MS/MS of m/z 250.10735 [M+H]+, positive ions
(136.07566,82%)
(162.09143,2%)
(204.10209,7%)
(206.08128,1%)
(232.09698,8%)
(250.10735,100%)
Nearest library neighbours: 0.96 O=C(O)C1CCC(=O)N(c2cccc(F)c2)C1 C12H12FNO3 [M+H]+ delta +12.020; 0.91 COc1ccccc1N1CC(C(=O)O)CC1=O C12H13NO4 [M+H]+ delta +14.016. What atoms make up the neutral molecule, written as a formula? C13H15NO4. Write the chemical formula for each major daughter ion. 232.09698 C13H14NO3+; 204.10209 C12H14NO2+; 136.07566 C8H10NO+. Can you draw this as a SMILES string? N1(c2ccccc2OC)CC(C(=O)O)CCC1=O. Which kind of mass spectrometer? Orbitrap ID-X. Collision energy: NCE 20.
